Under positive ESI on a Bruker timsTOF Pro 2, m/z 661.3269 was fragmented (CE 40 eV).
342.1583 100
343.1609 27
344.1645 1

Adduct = [2M+Na]+
Formula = C20H21N3O
Precursor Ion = C40H42N6NaO2+
